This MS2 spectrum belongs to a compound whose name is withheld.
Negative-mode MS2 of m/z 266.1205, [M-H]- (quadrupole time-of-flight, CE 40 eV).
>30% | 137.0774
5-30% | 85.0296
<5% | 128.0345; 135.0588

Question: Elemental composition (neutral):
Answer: C14H18FNO3
Question: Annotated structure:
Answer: CC(CC(=O)O)NC(=O)C(C)(C)c1cccc(F)c1
